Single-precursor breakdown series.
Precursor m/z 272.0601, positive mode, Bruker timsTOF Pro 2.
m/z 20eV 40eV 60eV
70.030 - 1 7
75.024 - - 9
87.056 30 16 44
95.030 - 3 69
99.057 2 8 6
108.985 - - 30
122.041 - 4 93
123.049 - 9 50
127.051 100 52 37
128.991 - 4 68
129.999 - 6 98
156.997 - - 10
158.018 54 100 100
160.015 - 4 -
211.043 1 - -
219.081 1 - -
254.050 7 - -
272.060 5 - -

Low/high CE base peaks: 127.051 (C5H7N2O2+) / 158.018 (C7H6ClFN+).
1. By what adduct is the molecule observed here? [M+H]+
2. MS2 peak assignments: 158.018 C7H6ClFN+; 129.999 C6H4ClF+; 128.991 C6H3ClF+; 127.051 C5H7N2O2+; 123.049 C7H6FN+; 122.041 C7H5FN+; 95.030 C6H4F+; 87.056 C3H7N2O+
3. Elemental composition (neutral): C11H11ClFN3O2
4. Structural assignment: N1(C(=O)CNc2ccc(F)c(Cl)c2)CCNC1=O
